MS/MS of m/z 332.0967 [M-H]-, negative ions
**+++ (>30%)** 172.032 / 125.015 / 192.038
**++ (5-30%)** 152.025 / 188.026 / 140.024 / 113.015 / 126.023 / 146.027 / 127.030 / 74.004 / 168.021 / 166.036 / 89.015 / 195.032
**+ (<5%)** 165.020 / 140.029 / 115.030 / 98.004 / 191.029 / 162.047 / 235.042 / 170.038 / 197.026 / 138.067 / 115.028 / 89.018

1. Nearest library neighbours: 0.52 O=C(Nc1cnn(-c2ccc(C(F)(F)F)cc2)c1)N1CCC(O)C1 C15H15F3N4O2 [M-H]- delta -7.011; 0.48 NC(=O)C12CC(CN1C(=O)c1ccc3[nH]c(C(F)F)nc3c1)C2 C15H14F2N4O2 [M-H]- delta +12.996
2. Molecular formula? C15H13F2N5O2
3. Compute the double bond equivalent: 11
4. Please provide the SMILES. O=C1CCC(c2noc(-c3cccc4[nH]c(C(F)F)nc34)n2)CN1
5. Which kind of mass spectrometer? Bruker timsTOF Pro 2
6. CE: 60 eV
7. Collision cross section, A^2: 179.3
